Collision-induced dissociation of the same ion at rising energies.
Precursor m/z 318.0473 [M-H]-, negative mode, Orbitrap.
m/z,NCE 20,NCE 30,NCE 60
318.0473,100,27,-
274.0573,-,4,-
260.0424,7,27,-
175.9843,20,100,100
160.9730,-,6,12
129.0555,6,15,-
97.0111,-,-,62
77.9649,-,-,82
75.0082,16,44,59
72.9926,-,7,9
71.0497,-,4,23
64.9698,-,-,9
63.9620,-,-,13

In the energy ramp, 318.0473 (C12H16NO5S2-) starts as the base peak and 175.9843 (C5H6NO2S2-) ends as it.
1. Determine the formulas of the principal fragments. 260.0424 C10H14NO3S2-; 175.9843 C5H6NO2S2-; 160.9730 C5H5O2S2-; 129.0555 C6H9O3-; 97.0111 C5H5S-; 77.9649 NO2S-; 75.0082 C2H3O3-; 71.0497 C4H7O-
2. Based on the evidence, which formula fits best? C12H17NO5S2
3. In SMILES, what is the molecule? Cc1ccsc1S(=O)(=O)N1CCC(OCC(=O)O)CC1
